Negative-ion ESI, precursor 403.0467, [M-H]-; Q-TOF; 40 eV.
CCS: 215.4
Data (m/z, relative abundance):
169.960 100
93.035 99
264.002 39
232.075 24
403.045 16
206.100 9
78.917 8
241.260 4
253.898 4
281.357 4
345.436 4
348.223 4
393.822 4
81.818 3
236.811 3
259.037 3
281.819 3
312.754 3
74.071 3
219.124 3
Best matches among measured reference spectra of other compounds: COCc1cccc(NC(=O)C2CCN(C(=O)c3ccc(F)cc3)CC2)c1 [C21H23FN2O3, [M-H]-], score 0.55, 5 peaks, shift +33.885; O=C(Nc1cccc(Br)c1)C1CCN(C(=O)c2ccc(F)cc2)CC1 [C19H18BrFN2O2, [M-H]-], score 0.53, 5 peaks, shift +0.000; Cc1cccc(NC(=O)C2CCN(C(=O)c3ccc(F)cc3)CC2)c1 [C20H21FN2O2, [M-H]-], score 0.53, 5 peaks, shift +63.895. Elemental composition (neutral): C19H18BrFN2O2. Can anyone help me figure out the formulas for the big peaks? 264.002 C12H11BrNO-; 206.100 C12H13FNO-; 169.960 C6H5BrN-; 78.917 Br-. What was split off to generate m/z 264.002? C7H6FNO. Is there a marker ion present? 78.917 = bromide. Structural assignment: O=C(Nc1ccc(Br)cc1)C1CCN(C(=O)c2ccc(F)cc2)CC1.
